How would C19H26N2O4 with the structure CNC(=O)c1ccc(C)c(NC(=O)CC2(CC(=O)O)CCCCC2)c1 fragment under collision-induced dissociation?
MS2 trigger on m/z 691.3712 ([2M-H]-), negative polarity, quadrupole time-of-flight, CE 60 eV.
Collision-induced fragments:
301.1937 100 C18H25N2O2-
345.1836 46 C19H25N2O4-
163.0881 42 C9H11N2O-
137.0979 8 C9H13O-
327.1718 6 C19H23N2O3-
189.0665 4 C10H9N2O2-
283.1822 4 C18H23N2O-
181.0882 2 C10H13O3-
